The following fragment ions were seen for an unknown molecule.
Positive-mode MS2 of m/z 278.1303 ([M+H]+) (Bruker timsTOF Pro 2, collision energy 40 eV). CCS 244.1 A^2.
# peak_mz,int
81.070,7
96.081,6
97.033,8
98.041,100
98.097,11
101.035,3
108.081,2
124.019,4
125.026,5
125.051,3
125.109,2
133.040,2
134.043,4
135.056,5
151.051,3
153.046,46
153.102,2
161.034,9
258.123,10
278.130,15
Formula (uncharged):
C14H16FN3O2
Structural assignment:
N1C(=O)CN(C(=O)c2ccncc2F)C2CCCCC12
What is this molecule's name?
4-(3-fluoropyridine-4-carbonyl)-decahydroquinoxalin-2-one
